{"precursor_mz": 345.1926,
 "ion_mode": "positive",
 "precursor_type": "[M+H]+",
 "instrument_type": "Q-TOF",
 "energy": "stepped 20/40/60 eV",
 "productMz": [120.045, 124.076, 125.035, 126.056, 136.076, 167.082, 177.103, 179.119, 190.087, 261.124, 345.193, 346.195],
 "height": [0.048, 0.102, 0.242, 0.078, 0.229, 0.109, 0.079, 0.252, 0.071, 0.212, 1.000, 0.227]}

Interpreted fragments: 179.119 C10H15N2O+, 136.076 C8H10NO+, 125.035 C5H5N2O2+. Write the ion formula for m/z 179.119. C10H15N2O+. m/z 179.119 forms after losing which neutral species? C8H10N2O2. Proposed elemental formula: C18H24N4O3. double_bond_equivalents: 9. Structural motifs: amide, phenol, aniline nitrogen, benzene ring, piperazine. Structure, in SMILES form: CC(C)c1noc(CCC(=O)N2CCN(c3ccccc3O)CC2)n1.
